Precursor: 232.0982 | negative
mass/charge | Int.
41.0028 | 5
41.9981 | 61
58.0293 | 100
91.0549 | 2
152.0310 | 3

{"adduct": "[M-H]-", "formula": "C13H15NO3", "precursor_ion": "C13H14NO3-", "fragments": "58.0293 C2H4NO-; 41.9981 CNO-; 41.0028 C2HO-", "smiles": "CC(=O)NC1(C(=O)O)CCCc2ccccc21", "instrument": "Orbitrap ID-X", "collision_energy": "60% (normalized)"}
